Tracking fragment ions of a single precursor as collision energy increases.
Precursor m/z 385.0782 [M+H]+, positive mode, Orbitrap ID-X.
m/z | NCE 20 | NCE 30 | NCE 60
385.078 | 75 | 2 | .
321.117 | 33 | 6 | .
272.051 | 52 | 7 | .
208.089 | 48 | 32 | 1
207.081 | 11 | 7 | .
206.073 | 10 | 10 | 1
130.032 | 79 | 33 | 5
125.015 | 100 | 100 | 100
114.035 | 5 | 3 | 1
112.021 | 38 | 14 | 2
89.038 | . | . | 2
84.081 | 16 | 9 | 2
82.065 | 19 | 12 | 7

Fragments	272.051 C12H15ClNO2S+; 130.032 C5H8NOS+; 125.015 C7H6Cl+; 112.021 C5H6NS+; 84.081 C5H10N+; 82.065 C5H8N+
Formula	C17H18ClFN2O3S
Smiles	O=S(=O)(Cc1cccc(Cl)c1)N1CCC(COc2ccc(F)cn2)C1
